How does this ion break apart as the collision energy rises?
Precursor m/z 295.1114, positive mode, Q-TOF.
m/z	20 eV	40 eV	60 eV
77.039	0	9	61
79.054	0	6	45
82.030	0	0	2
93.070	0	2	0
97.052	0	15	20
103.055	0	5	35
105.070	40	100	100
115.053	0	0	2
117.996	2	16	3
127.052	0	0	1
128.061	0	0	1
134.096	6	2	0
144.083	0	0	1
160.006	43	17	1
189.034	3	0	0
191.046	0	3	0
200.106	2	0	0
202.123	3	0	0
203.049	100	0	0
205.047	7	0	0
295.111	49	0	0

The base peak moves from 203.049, C7H11N2O3S+, at the lowest energy to 105.070, C8H9+, at the highest.
In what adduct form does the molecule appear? [M+H]+. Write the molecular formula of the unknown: C14H18N2O3S. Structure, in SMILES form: Cc1ccccc1CN(C)S(=O)(=O)c1c(C)noc1C. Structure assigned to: N,3,5-trimethyl-N-[(2-methylphenyl)methyl]-1,2-oxazole-4-sulfonamide.
